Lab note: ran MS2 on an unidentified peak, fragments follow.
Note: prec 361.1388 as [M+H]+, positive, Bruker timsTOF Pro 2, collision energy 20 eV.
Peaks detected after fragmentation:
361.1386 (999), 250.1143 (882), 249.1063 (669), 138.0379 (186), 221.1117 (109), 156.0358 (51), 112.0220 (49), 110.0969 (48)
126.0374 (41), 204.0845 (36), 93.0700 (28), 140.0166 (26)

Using [M+H]+, the arithmetic 361.1388 - 1.0073 gives 360.1315 Da for M.
Mass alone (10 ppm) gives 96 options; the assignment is C19H21FN2O2S, error +2.1 ppm, RDBE 10.
Reading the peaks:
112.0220 C5H6NS+, loss of C14H16FNO2
110.0969 C7H12N+, loss of C12H10FNO2S
Note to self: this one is Cc1nc(COc2ccc(F)cc2)sc1C(=O)NCC1(C2CC2)CC1, C19H21FN2O2S.
